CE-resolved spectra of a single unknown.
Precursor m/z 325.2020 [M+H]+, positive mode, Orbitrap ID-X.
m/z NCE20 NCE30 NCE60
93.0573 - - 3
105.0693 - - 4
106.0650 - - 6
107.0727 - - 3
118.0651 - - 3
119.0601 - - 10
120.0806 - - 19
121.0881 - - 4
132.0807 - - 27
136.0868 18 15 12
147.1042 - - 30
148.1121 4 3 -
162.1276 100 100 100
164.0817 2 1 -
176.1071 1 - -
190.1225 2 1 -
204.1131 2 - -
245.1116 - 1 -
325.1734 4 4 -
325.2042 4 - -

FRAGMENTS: 162.1276 C11H16N+, 147.1042 C10H13N+, 136.0868 C7H10N3+, 132.0807 C9H10N+, 120.0806 C8H10N+
FORMULA: C19H24N4O
SMILES: Cc1ccc(NC(CC)C(=O)NN=Cc2cccc(C)n2)c(C)c1
